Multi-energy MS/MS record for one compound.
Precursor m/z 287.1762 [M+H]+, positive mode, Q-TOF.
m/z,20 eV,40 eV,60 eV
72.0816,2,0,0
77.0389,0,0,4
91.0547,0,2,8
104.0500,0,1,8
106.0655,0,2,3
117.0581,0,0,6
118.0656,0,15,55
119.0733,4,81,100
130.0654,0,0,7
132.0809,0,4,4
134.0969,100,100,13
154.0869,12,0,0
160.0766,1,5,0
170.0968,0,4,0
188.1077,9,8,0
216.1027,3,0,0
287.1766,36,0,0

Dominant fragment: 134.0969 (C9H12N+) at low energy, 119.0733 (C8H9N+) at high energy.
Note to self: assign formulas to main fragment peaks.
154.0869 C8H12NO2+; 134.0969 C9H12N+; 119.0733 C8H9N+; 118.0656 C8H8N+
What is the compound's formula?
C17H22N2O2
Assigned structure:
CCc1ccccc1N1CC(C(=O)NC2CC2C)CC1=O
